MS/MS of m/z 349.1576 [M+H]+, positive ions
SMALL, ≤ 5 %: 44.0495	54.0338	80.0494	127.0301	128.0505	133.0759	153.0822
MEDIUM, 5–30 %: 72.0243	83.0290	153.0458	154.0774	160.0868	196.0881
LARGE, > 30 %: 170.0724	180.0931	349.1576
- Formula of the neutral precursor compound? C16H18F2N6O
- Give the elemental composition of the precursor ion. C16H19F2N6O+
- Which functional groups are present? piperazine, pyrimidine, aryl fluoride
- SMILES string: Cc1nc(N2CCN(c3ncnc(C4CC4)c3F)CC2)[nH]c(=O)c1F
- MS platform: Orbitrap ID-X, MSn scans merged into one pseudo-MS2
- Energy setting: merged NCE 20/40/45/60
